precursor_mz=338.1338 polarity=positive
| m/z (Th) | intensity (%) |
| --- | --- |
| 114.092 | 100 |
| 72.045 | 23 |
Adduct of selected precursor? [M+H]+
MolecularFormula: C16H20FN3O2S
Q: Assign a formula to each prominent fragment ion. 114.092 C6H12NO+, 72.045 C3H6NO+
Key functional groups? amide, thioether, benzene ring, pyrimidine, aryl fluoride
In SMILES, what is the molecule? CCn1c(SCCCC(=O)N(C)C)nc2ccc(F)cc2c1=O
Instrument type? Bruker timsTOF Pro 2
Energy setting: 20/40/60 eV combined
Collision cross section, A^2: 174.6
